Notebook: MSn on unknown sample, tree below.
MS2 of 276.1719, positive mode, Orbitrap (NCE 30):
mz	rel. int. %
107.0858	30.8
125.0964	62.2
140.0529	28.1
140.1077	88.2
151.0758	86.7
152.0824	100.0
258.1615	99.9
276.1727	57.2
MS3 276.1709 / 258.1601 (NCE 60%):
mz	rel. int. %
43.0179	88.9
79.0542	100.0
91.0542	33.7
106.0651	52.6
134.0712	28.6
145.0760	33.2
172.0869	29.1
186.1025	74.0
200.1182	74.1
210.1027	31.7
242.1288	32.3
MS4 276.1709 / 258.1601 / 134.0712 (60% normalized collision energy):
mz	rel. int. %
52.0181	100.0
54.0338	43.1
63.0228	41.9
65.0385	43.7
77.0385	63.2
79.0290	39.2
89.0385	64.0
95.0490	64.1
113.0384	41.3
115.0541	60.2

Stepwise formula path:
C15H22N3O2+, minus H2O gives C15H20N3O+, minus C8H12O gives C7H8N3+
Adduct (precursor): [M+H]+. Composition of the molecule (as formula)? C15H21N3O2. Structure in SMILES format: CCc1[nH]nc(NC(=O)c2cc(C(C)C)oc2C)c1C.
